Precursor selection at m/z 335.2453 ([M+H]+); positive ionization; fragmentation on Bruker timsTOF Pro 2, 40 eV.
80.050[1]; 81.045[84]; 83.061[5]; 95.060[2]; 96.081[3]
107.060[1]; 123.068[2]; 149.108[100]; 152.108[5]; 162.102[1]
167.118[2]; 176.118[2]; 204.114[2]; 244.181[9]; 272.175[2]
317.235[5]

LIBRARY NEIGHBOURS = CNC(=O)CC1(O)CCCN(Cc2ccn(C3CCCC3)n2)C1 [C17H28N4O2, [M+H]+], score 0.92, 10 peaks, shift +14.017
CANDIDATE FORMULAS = C11H30N10S (+1.4 ppm), C16H35N2O3P (-1.5 ppm), C18H30N4O2 (+3.4 ppm), C15H34N4O2S (-6.7 ppm); 12 CHNOPSFCl formulas within 10 ppm
FORMULA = C18H30N4O2
FRAGMENTS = 317.235 C18H29N4O+; 244.181 C15H22N3+; 152.108 C9H14NO+; 149.108 C9H13N2+; 96.081 C6H10N+; 83.061 C4H7N2+; 81.045 C4H5N2+
GROUPS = amide; alcohol; tertiary amine; piperidine; pyrazole
NAME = 2-{1-[(1-cyclopentyl-1H-pyrazol-3-yl)methyl]-3-hydroxypiperidin-3-yl}-N,N-dimethylacetamide
SMILES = CN(C)C(=O)CC1(O)CCCN(Cc2ccn(C3CCCC3)n2)C1
